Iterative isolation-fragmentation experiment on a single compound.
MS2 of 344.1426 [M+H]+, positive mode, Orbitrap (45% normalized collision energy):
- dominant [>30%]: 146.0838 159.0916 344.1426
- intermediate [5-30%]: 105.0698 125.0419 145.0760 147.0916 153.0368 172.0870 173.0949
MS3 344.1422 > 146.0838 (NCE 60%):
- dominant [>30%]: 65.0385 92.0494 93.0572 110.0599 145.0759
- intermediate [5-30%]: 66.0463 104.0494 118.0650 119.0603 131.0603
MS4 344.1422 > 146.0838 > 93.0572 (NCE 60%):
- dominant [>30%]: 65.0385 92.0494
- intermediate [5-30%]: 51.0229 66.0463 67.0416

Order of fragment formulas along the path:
C18H22N3O2S+ -(C9H12NO2S)-> C9H10N2+ -(C3H3N)-> C6H7N+
FORMULA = C18H21N3O2S
SMILES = Cc1ccc(S(=O)(=O)NCCc2cn3cccc(C)c3n2)c(C)c1
